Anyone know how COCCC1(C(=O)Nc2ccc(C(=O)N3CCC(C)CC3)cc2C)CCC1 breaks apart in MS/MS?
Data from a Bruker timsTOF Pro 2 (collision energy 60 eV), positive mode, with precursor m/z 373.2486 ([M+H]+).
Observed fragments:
77.0398, 18 <C6H5+> | 79.0555, 53 <C6H7+> | 81.0344, 13 <C5H5O+> | 81.0712, 100 <C6H9+> | 83.0866, 20 <C6H11+> | 106.0661, 12 <C7H8N+>
113.0604, 18 <C6H9O2+> | 126.0921, 12 <C7H12NO+> | 134.0607, 30 <C8H8NO+> | 135.0451, 24 | 160.0403, 10 <C9H6NO2+> | 174.0561, 11 <C10H8NO2+>
186.0555, 14 <C11H8NO2+> | 186.0920, 16 <C12H12NO+> | 214.0873, 39 <C13H12NO2+> | 313.1915, 25 <C19H25N2O2+>
CCS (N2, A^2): 201.2
